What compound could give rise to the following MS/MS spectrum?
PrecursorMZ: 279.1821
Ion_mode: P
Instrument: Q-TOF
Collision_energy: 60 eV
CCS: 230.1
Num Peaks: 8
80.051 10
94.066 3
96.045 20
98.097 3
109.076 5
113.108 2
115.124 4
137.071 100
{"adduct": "[M+H]+", "neutral_mass": "278.1743", "precursor_ion": "C14H23N4O2+", "fragments": "137.071 C7H9N2O+, 115.124 C6H15N2+, 109.076 C6H9N2+, 98.097 C6H12N+, 96.045 C5H6NO+, 94.066 C6H8N+, 80.051 C5H6N+", "formula": "C14H22N4O2", "rdbe": "6", "groups": "amide; tertiary amine; piperazine; pyrimidine", "name": "5-[2-(2,4-dimethylpiperazin-1-yl)-2-oxoethyl]-2,6-dimethyl-3,4-dihydropyrimidin-4-one", "smiles": "CN1CCN(C(=O)Cc2c(C)nc(C)[nH]c2=O)C(C)C1"}
